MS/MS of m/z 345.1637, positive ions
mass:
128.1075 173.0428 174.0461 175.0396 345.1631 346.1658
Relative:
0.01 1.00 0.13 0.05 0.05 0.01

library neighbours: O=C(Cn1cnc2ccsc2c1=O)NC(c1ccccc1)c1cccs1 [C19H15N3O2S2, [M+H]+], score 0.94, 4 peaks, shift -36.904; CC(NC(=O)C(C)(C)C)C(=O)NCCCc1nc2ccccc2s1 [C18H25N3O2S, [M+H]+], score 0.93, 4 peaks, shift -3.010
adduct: [M+H]+
neutral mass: 344.1558
formula: C19H24N2O2S
smiles: C(=O)(CN1CC(C)OC(C)C1)NC(c1ccccc1)c1cccs1
instrument: Bruker timsTOF Pro 2
collision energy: 20 eV
ccs: 189.4
